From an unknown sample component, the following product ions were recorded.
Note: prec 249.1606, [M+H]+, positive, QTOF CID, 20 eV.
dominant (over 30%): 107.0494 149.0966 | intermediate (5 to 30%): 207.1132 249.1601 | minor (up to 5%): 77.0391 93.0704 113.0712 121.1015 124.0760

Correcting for [M+H]+, the parent compound comes out at 249.1606 - 1.0073 = 248.1533 Da.
10 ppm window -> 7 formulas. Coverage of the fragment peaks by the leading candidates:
C7H20N8S +0.6 ppm, 10%
C11H21FN2O3 -1.2 ppm, 1%
C14H20N2O2 +3.4 ppm, 100%
C9H21ClN6 +6.9 ppm, 96%
C7H17FN8O +9.6 ppm, 63%
Best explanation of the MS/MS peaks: C14H20N2O2 (+3.4 ppm, RDBE 6).
Interpreting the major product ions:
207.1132 C11H15N2O2+, loss of propene (C3H6)
149.0966 C10H13O+, loss of C4H8N2O
107.0494 C7H7O+, loss of C7H14N2O
Substructures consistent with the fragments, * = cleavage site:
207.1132 *NC(=O)NCc1cccc(OC(C)C)c1
149.0966 *Cc1cccc(OC(C)C)c1
107.0494 *Cc1cccc(O*)c1
Match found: C14H20N2O2 / C=CCNC(=O)NCc1cccc(OC(C)C)c1
